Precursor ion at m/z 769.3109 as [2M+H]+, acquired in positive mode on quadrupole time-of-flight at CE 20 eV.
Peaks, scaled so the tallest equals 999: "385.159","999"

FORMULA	C21H24N2O3S
